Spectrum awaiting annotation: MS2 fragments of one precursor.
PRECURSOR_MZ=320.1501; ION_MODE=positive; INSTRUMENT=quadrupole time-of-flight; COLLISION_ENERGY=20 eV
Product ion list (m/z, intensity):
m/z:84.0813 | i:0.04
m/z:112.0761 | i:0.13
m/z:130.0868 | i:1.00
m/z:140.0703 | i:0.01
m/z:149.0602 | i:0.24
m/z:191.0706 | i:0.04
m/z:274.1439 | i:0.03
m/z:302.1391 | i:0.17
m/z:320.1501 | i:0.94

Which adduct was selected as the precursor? [M+H]+. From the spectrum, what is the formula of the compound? C17H21NO5. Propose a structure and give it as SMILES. C1CC(C(=O)O)CN(C(=O)CCc2ccc3c(c2)OCCO3)C1.
